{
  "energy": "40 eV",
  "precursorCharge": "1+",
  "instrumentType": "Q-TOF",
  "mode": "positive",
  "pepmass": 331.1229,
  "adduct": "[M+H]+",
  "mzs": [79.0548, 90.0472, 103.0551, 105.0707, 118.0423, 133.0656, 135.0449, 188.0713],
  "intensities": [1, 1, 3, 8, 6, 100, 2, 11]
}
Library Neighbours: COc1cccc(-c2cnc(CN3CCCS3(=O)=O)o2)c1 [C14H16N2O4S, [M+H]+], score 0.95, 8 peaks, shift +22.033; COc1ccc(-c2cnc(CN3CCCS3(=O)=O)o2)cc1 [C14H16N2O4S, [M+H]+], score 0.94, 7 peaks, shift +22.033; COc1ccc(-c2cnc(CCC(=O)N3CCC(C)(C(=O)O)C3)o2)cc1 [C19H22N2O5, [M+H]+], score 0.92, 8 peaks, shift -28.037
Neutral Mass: 330.1150
Formula: C16H18N4O2S
Smiles: c1(-c2cnc(CSc3nnc(C)n3CC)o2)cccc(OC)c1
